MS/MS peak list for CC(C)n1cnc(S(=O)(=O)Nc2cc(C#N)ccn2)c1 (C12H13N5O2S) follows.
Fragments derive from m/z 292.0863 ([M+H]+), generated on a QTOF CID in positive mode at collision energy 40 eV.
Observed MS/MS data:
70.067, 23 / 87.002, 83 / 109.077, 248 / 114.997, 25 / 120.057, 87 / 130.992, 1000 / 149.002, 41 / 173.039, 405 / 191.049, 29
